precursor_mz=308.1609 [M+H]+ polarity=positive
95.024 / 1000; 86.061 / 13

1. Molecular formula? C15H21N3O4
2. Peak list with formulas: 95.024 C4H3N2O+
3. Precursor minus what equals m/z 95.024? C11H19NO3
4. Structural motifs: carboxylic acid, amide, morpholine, pyrazole
5. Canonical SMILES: O=C(O)CC1CN(C(=O)c2ccn(C3CCCC3)n2)CCO1
6. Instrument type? Bruker timsTOF Pro 2
7. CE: 60 eV
8. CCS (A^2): 172.3
